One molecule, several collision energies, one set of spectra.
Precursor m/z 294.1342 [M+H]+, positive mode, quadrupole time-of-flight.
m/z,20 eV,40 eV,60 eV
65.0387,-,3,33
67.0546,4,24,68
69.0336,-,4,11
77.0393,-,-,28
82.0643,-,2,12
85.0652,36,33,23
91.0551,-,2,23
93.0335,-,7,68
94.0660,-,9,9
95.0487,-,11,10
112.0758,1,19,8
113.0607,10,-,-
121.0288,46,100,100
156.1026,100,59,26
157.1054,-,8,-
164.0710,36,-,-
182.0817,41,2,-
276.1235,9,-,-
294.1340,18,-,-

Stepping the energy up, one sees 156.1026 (C8H14NO2+) lose its lead to 121.0288 (C7H5O2+).
1. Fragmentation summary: 182.0817 C9H12NO3+; 164.0710 C9H10NO2+; 156.1026 C8H14NO2+; 121.0288 C7H5O2+; 112.0758 C6H10NO+; 95.0487 C6H7O+; 93.0335 C6H5O+; 91.0551 C7H7+
2. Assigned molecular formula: C15H19NO5
3. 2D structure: O=C(O)c1ccc(OCCNC(=O)C2CCOCC2)cc1
